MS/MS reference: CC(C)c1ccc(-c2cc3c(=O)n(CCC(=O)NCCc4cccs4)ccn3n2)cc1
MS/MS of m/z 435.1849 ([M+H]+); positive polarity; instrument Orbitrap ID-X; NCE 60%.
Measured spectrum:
dominant (>30%):
55.018 [C3H3O+],111.026 [C6H7S+],212.082 [C12H10N3O+],254.129 [C15H16N3O+]
intermediate (5-30%):
72.044 [C3H6NO+],109.039,266.129 [C16H16N3O+]
minor (<5%):
95.049,185.071
